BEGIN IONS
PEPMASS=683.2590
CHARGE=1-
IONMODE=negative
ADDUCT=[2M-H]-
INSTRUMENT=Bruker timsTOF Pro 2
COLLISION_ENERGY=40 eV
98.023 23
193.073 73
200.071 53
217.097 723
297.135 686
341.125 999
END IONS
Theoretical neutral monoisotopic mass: 342.1328. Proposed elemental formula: C17H18N4O4. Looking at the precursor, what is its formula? C34H35N8O8-. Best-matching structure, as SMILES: O=C(O)Cn1ccc(NC(=O)C2CC(=O)N(Cc3ccccc3)C2)n1.
